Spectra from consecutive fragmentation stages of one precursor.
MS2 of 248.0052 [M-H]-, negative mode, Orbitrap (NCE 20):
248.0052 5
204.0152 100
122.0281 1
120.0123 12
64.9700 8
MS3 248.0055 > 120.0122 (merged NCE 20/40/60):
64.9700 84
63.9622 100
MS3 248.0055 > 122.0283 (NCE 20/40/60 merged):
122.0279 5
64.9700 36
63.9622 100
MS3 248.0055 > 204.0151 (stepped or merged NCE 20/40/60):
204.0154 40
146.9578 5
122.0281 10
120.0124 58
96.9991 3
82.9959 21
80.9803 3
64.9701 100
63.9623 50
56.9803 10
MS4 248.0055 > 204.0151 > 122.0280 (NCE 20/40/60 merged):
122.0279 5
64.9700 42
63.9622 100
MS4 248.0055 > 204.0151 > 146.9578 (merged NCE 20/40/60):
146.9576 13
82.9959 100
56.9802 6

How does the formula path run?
C8H10NO4S2- -(C5H4O2S)-> C3H6NO2S-
C8H10NO4S2- -(C5H2O2S)-> C3H8NO2S-
C8H10NO4S2- -(CO2)-> C7H10NO2S2- -(C4H2S)-> C3H8NO2S-
C8H10NO4S2- -(CO2)-> C7H10NO2S2- -(C3H7N)-> C4H3O2S2-
{"formula": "C8H11NO4S2", "smiles": "CCCNS(=O)(=O)c1csc(C(=O)O)c1"}
